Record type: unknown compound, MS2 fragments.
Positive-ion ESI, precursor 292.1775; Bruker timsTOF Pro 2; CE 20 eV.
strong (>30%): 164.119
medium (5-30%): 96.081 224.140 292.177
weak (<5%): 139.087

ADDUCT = [M+H]+
NEUTRAL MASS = 291.1695
FRAGMENTS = 224.140 C11H18N3O2+; 164.119 C9H14N3+; 96.081 C6H10N+
FORMULA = C14H21N5O2
RDBE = 7
SMILES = COCCc1noc(CN2CCCC2Cn2cccn2)n1
